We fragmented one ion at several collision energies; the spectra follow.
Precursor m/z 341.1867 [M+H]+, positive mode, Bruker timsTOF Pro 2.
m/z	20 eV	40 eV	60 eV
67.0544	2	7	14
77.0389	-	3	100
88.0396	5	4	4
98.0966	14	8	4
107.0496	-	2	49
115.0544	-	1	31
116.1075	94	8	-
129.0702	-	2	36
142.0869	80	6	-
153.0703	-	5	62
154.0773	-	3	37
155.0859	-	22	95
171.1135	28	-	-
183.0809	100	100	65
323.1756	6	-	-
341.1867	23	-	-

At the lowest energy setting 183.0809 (C13H11O+) is the base peak; at the highest, 77.0389 (C6H5+) is.
- Annotate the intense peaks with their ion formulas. 183.0809 C13H11O+; 171.1135 C8H15N2O2+; 155.0859 C12H11+; 154.0773 C12H10+; 153.0703 C12H9+; 142.0869 C7H12NO2+; 116.1075 C6H14NO+; 107.0496 C7H7O+
- Formula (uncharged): C20H24N2O3
- SMILES: CN(CC1CC(O)C1)C(=O)NCc1ccc(Oc2ccccc2)cc1
